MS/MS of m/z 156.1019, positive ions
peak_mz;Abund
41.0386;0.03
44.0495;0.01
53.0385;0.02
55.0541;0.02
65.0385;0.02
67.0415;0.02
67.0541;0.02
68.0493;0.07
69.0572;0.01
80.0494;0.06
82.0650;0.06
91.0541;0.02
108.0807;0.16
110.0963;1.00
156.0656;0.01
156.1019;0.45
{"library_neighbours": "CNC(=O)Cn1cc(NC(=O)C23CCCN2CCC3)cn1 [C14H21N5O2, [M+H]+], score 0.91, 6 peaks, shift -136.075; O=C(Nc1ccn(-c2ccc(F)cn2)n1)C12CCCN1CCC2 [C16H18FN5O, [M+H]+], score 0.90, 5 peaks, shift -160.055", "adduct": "[M+H]+", "neutral_mass": "155.0946", "candidate_formulas": "C8H13NO2 (0.0 ppm)", "formula": "C8H13NO2", "groups": "carboxylic acid, tertiary amine, pyrrolidine", "smiles": "C1CCC2(C(=O)O)CCCN12", "instrument": "Orbitrap ID-X, MSn scans merged into one pseudo-MS2", "collision_energy": "stepped or merged NCE 20/40/45/60"}
